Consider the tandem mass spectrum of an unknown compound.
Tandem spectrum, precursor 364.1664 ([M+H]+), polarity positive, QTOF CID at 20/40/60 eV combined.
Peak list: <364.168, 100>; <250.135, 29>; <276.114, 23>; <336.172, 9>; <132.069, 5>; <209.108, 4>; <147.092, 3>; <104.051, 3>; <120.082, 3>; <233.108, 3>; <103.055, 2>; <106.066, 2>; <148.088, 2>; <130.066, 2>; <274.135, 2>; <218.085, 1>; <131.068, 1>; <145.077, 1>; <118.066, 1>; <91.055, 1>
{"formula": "C21H21N3O3", "smiles": "Cc1ccccc1-n1nc(-c2ccccc2)cc1NC(=O)C1COCCO1"}
